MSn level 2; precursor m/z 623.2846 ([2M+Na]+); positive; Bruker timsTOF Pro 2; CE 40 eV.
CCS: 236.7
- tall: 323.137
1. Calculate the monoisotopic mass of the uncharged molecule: 300.1474
2. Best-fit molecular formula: C17H20N2O3
3. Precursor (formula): C34H40N4NaO6+
4. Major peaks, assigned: 323.137 C17H20N2NaO3+
